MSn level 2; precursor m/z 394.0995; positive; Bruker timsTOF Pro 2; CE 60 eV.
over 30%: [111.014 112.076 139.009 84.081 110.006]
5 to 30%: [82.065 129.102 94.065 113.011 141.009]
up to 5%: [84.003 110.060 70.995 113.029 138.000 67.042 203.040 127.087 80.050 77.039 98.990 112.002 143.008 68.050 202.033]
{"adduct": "[M+H]+", "formula": "C18H20ClN3O3S", "name": "1-(2-{2-[(4-chlorophenoxy)methyl]-1,3-thiazol-4-yl}acetyl)piperidine-4-carboxamide", "smiles": "NC(=O)C1CCN(C(=O)Cc2csc(COc3ccc(Cl)cc3)n2)CC1"}
